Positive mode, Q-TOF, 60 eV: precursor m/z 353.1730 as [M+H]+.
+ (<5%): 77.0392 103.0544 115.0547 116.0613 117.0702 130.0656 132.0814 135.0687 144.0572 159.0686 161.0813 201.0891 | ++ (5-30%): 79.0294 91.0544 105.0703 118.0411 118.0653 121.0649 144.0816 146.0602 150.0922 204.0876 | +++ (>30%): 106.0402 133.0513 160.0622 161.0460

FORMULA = C18H20N6O2
SMILES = COc1ccccc1C1CN(C(=O)Cc2nc3ncccn3n2)CCN1
